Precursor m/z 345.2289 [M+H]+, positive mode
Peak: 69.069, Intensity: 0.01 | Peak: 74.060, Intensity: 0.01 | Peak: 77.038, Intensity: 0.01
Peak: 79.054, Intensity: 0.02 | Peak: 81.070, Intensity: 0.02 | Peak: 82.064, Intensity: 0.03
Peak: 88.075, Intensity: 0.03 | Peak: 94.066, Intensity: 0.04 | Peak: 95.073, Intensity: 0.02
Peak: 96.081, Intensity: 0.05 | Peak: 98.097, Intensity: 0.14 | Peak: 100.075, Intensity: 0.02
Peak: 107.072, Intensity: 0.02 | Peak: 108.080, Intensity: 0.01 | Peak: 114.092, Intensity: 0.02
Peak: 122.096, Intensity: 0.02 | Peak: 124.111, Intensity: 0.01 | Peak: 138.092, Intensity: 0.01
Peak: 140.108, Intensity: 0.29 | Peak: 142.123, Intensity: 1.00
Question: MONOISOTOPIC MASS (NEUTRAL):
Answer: 344.2212
Question: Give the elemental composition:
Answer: C19H28N4O2
Question: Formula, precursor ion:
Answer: C19H29N4O2+
Question: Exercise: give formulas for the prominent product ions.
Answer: 142.123 C8H16NO+; 140.108 C8H14NO+; 98.097 C6H12N+; 96.081 C6H10N+; 94.066 C6H8N+; 88.075 C4H10NO+; 82.064 C5H8N+
Question: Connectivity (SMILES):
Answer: CC(c1nnc(-c2ccccc2)o1)N(C)CC1CCN(CCO)CC1
Question: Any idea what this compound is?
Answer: 2-[4-({methyl[1-(5-phenyl-1,3,4-oxadiazol-2-yl)ethyl]amino}methyl)piperidin-1-yl]ethan-1-ol
Question: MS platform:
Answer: Bruker timsTOF Pro 2
Question: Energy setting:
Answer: 60 eV
Question: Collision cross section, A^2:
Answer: 182.9
